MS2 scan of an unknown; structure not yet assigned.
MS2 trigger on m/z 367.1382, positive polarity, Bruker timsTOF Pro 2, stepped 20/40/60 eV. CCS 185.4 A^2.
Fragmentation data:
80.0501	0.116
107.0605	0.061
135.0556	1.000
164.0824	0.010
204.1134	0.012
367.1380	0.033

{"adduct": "[M+H]+", "formula": "C17H17F3N4O2", "smiles": "CNc1ccc(C(=O)N2CCC(Oc3ccc(C(F)(F)F)cn3)C2)cn1"}
